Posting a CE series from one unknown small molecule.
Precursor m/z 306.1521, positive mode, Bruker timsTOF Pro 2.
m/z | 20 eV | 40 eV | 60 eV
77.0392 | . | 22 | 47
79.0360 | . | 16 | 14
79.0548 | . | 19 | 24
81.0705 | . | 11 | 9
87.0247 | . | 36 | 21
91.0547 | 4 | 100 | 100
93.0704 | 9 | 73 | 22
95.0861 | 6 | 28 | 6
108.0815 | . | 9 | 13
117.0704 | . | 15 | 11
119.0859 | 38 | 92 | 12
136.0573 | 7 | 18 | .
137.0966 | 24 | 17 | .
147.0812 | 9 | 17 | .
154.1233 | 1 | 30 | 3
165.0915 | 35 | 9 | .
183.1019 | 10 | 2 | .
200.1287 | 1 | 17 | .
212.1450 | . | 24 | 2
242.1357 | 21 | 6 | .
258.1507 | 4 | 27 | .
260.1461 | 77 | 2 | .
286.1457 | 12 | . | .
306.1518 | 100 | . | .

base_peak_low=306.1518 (C14H22F2NO4+); base_peak_high=91.0547 (C7H7+)
Adduct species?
[M+H]+
Assign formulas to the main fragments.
286.1457 C14H21FNO4+; 260.1461 C13H20F2NO2+; 242.1357 C13H18F2NO+; 212.1450 C12H19FNO+; 200.1287 C10H18NO3+; 165.0915 C10H13O2+; 154.1233 C9H16NO+; 137.0966 C9H13O+
Which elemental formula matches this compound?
C14H21F2NO4
Please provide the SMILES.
CCC(F)(F)C(=O)N1CCC(C2CCC(C(=O)O)O2)CC1
